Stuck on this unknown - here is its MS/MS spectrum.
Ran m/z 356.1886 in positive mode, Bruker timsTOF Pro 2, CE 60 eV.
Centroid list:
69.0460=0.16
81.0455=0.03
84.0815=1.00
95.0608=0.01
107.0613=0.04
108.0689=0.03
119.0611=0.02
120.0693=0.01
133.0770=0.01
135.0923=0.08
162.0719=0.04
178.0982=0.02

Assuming [M+H]+, what neutral mass results? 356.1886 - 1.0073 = 355.1813 Da.
Accurate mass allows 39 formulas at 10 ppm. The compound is C19H22FN5O (+1.4 ppm, 11 rings plus double bonds).
The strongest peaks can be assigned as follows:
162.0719 C10H9FN+, loss of C9H14N4O
84.0815 C5H10N+, loss of C14H13FN4O; tetrahydropyridinium (piperidine type)
69.0460 C3H5N2+, loss of C16H18FN3O
The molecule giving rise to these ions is O=C(NCCc1c[nH]c2cc(F)ccc12)N1CCCCC1c1ncc[nH]1 (C19H22FN5O).
